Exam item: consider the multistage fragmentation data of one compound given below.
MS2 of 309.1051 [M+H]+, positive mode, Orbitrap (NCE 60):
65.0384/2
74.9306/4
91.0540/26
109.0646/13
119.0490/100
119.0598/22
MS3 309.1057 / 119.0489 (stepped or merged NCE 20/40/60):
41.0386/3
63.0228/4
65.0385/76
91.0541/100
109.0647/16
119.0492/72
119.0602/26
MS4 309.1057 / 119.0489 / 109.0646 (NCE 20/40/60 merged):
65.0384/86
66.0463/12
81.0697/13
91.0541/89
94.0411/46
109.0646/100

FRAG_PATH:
C18H17N2OS+, minus C10H10N2S gives C8H7O+
- Suggest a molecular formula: C18H16N2OS
- What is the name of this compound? N-(5-benzyl-1,3-thiazol-2-yl)-4-methylbenzamide
- Molecular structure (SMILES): c1cc(C)ccc1C(=O)Nc1ncc(Cc2ccccc2)s1
